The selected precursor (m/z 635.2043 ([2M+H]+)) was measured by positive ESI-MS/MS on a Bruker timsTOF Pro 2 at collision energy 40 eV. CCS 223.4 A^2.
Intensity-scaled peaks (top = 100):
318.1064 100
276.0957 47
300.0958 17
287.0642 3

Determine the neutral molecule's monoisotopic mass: 317.0987. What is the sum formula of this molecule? C13H14F3N3O3. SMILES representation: CN1CC2CCC(CC1=O)N2C(=O)c1ncoc1C(F)(F)F.
